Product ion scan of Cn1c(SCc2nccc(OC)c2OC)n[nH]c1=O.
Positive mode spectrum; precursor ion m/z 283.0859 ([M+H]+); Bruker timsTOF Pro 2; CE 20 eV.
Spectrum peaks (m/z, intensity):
[283.087,0.82]; [184.043,0.14]; [153.079,0.74]; [152.071,0.64]; [138.056,1.00]; [122.061,0.15]; [107.074,0.12]; [92.050,0.11]
Collision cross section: 161.2
